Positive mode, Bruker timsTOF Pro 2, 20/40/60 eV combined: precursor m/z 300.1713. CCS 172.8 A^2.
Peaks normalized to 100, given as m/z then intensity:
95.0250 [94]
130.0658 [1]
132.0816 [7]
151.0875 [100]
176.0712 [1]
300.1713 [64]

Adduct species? [M+H]+. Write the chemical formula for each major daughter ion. 151.0875 C8H11N2O+, 132.0816 C9H10N+, 95.0250 C4H3N2O+. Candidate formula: C17H21N3O2. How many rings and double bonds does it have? 9. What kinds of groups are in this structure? amide, alcohol, benzene ring, pyrazole. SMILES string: CC(C)Cn1cc(C(=O)N2CC(CO)c3ccccc32)cn1.
